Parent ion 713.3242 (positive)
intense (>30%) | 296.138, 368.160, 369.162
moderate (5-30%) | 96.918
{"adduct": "[2M+Na]+", "neutral_mass": "345.1689", "formula": "C18H23N3O4", "rdbe": "9", "smiles": "Cc1ccc(NC(=O)c2cc(C(C)C)nn2C)cc1OC(C)C(=O)O", "name": "2-{2-methyl-5-[1-methyl-3-(propan-2-yl)-1H-pyrazole-5-amido]phenoxy}propanoic acid", "instrument": "Bruker timsTOF Pro 2", "collision_energy": "60 eV", "ccs": "267.4"}
